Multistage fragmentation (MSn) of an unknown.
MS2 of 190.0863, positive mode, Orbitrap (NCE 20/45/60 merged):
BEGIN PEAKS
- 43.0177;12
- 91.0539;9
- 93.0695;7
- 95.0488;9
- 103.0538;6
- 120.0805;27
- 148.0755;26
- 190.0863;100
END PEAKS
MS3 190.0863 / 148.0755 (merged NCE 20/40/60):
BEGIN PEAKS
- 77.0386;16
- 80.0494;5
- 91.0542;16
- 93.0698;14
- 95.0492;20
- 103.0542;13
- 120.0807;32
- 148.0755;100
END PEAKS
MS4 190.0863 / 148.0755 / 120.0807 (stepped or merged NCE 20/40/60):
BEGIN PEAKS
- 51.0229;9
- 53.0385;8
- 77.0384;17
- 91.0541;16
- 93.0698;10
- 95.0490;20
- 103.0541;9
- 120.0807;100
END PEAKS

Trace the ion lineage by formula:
C11H12NO2+, minus C2H2O gives C9H10NO+, minus CO gives C8H10N+
Ion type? [M+H-H2O]+
Proposed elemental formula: C11H13NO3
Translate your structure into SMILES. CC(=O)Nc1c(C)cc(C)cc1C(=O)O
